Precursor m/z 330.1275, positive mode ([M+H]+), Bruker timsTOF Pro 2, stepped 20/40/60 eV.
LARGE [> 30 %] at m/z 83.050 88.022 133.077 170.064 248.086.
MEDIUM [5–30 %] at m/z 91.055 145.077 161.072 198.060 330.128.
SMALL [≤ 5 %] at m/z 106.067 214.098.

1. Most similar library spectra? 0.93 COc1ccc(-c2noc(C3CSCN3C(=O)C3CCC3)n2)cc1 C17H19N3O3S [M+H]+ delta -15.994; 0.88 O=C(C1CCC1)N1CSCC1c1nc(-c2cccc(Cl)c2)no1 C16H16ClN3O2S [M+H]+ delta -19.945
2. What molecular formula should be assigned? C17H19N3O2S
3. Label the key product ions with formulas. 248.086 C12H14N3OS+; 170.064 C8H12NOS+; 161.072 C9H9N2O+; 145.077 C9H9N2+; 133.077 C8H9N2+; 91.055 C7H7+; 88.022 C3H6NS+; 83.050 C5H7O+
4. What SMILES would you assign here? Cc1ccc(-c2noc(C3CSCN3C(=O)C3CCC3)n2)cc1
5. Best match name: 5-(3-cyclobutanecarbonyl-1,3-thiazolidin-4-yl)-3-(4-methylphenyl)-1,2,4-oxadiazole
